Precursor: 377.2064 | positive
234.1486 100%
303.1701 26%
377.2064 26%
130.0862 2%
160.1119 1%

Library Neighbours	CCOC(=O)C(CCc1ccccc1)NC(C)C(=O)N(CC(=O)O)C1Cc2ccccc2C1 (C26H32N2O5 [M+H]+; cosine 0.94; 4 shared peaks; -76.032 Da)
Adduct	[M+H]+
Formula	C20H28N2O5
Fragments	303.1701 C17H23N2O3+, 234.1486 C14H20NO2+
Class	Carboxylic acids and derivatives / Amino acids, peptides, and analogues
Groups	carboxylic acid, ester, amide, secondary amine, benzene ring, pyrrolidine
Smiles	CCOC(=O)C(CCc1ccccc1)NC(C)C(=O)N1CCCC1C(=O)O
Name	enalapril
Instrument	Orbitrap ID-X
Collision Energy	NCE 20
